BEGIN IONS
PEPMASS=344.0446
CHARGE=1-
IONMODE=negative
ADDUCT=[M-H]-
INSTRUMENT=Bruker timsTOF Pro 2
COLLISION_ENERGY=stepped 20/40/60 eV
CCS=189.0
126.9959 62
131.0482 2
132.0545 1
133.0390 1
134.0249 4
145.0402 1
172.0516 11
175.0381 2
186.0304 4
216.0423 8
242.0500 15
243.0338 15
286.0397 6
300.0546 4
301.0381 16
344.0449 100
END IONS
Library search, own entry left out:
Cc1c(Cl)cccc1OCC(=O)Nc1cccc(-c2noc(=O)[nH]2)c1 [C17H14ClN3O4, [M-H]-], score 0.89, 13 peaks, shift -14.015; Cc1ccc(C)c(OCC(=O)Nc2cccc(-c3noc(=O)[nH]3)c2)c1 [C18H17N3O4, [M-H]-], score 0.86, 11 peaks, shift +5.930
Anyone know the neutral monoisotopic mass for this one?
345.0516
Formulas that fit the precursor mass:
C16H12ClN3O4 (+0.7 ppm), C12H10F3N5O2S (+3.3 ppm), C12H7F4N5O3 (+9.8 ppm), C12H13F5NO3P (-10.0 ppm); 106 CHNOPSFCl formulas within 10 ppm
Write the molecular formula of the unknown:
C16H12ClN3O4
For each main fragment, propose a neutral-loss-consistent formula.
300.0546 C15H11ClN3O2-, 216.0423 C10H6N3O3-, 186.0304 C9H4N3O2-, 172.0516 C9H6N3O-, 126.9959 C6H4ClO-
Which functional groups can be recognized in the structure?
amide, benzene ring, aryl chloride
Structure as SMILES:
n1oc(=O)[nH]c1-c1cccc(NC(=O)COc2ccc(Cl)cc2)c1
Name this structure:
2-(4-chlorophenoxy)-N-[3-(5-oxo-4,5-dihydro-1,2,4-oxadiazol-3-yl)phenyl]acetamide
